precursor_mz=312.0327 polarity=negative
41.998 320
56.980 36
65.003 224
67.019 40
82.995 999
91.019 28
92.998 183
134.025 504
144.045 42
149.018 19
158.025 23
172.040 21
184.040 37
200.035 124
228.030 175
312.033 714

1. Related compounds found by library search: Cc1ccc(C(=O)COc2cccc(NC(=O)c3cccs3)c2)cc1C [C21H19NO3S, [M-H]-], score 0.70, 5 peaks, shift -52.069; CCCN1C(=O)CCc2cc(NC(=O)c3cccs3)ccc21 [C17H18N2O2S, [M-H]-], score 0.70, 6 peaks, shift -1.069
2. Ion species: [M-H]-
3. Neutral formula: C16H11NO4S
4. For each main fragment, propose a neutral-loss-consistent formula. 134.025 C7H4NO2-, 92.998 C5HO2-, 82.995 C4H3S-, 65.003 C4HO-, 41.998 CNO-
5. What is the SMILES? O=C(Oc1cccc(NC(=O)c2cccs2)c1)c1ccco1
6. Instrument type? Orbitrap ID-X, MSn scans merged into one pseudo-MS2
7. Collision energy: NCE 20/30/40/60 merged
